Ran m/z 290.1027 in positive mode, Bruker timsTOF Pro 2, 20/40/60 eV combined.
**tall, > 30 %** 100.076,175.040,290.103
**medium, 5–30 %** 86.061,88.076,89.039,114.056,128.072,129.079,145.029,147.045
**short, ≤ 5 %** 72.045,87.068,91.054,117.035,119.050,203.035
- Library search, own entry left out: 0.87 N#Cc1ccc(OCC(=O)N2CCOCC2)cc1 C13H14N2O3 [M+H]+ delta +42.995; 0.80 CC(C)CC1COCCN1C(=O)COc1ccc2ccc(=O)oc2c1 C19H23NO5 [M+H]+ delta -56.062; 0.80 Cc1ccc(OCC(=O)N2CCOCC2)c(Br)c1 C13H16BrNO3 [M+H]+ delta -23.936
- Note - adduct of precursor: [M+H]+
- What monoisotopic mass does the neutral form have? 289.0950
- Candidate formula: C15H15NO5
- Give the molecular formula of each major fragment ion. 175.040 C10H7O3+, 145.029 C9H5O2+, 129.079 C6H11NO2+, 100.076 C5H10NO+, 88.076 C4H10NO+
- Resolved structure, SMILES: O=C(COc1ccc2ccc(=O)oc2c1)N1CCOCC1
